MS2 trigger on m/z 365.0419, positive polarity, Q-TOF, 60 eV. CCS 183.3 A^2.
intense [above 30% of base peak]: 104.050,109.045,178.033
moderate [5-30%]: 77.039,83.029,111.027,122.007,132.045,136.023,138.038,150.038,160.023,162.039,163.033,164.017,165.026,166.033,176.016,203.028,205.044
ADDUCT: [M+H]+
FORMULA: C16H13FN2O3S2
SMILES: C(c1nc2sc3c(c2c(=O)[nH]1)CCS(=O)(=O)C3)c1ccccc1F
